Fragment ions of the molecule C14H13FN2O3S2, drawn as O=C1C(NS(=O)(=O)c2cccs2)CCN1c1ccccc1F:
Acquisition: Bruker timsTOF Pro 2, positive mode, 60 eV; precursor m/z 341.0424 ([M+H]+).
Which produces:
m/z 148.057 / 4%, 146.957 / 16%, 135.048 / 4%, 130.962 / 56%, 124.056 / 100%, 122.041 / 11%, 102.967 / 20%, 98.990 / 55%, 95.028 / 6%, 82.995 / 34%, 77.039 / 44%, 70.995 / 7%
Ion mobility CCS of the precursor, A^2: 171.1
